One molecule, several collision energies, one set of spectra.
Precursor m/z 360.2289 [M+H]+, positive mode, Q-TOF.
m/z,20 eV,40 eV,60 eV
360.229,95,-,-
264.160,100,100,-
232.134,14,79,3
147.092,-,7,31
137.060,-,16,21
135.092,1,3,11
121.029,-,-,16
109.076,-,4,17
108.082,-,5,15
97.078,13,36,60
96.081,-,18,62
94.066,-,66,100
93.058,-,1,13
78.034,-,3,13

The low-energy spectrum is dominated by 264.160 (C15H22NO3+), the high-energy spectrum by 94.066 (C6H8N+).
Major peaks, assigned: 264.160 C15H22NO3+, 232.134 C14H18NO2+, 147.092 C9H11N2+, 137.060 C8H9O2+, 135.092 C8H11N2+, 121.029 C7H5O2+, 109.076 C6H9N2+, 108.082 C7H10N+. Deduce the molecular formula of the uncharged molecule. C20H29N3O3. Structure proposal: CCOc1ccccc1OCCN1CC(OC)CC1c1nc(C)c(C)[nH]1.
